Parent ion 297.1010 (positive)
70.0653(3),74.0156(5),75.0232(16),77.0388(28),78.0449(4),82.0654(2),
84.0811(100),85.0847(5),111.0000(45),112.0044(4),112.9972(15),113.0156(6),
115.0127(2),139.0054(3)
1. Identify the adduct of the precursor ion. [M+H]+
2. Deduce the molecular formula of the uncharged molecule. C14H17ClN2O3
3. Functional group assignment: amide, lactam, benzene ring, aryl chloride
4. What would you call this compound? 2-(2-chlorophenoxy)-N-(2-oxoazepan-3-yl)acetamide
5. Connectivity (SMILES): O=C(COc1ccccc1Cl)NC1CCCCNC1=O
6. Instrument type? Bruker timsTOF Pro 2
7. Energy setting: 60 eV
8. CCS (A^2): 166.4
